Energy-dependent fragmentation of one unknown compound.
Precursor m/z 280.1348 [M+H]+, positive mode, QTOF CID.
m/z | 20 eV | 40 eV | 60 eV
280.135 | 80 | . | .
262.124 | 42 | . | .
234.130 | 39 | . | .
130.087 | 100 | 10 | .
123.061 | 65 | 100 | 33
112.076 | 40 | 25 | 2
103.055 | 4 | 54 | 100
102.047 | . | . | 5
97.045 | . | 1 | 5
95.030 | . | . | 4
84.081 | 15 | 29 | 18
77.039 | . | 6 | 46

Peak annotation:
262.124 C15H17FNO2+, 234.130 C14H17FNO+, 130.087 C6H12NO2+, 123.061 C8H8F+, 112.076 C6H10NO+, 84.081 C5H10N+
Predicted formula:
C15H18FNO3
What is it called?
1-[2-(3-fluorophenyl)propanoyl]piperidine-3-carboxylic acid
SMILES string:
CC(C(=O)N1CCCC(C(=O)O)C1)c1cccc(F)c1
